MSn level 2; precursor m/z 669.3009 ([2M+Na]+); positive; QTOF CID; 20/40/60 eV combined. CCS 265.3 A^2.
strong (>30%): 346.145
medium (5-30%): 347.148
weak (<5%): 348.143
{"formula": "C17H25NO3S", "fragments": "346.145 C17H25NNaO3S+"}
